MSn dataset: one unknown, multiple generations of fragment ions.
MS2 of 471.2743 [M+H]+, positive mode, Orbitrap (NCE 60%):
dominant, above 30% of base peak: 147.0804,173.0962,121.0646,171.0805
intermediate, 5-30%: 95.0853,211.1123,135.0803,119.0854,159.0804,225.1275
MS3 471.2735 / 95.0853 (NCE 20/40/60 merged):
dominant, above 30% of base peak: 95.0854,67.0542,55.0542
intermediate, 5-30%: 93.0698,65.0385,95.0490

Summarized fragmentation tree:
C28H39O6+, minus C21H28O6 gives C7H11+
Q: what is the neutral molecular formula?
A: C28H38O6
Q: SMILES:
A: CC12C=CC(=O)C=C1CCC1C2C(O)CC2(C)C1CC1OC(C3CCCCC3)OC12C(=O)CO
Q: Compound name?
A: Desisobutyrylciclesonide
